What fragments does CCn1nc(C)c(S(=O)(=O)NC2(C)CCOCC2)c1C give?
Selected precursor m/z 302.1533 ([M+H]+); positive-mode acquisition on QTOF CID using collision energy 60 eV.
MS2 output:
>30% at m/z 95.0609 [C5H7N2+], 96.0686 [C5H8N2+], 97.0766 [C5H9N2+], 109.0768 [C6H9N2+].
5-30% at m/z 111.0559, 124.1003 [C7H12N2+], 125.1081 [C7H13N2+], 141.0127 [C5H5N2OS+], 159.0230, 176.0488 [C5H10N3O2S+].
<5% at m/z 79.9799 [H2NO2S+], 81.0450, 123.0928 [C7H11N2+], 187.0551 [C7H11N2O2S+], 204.0808 [C7H14N3O2S+].
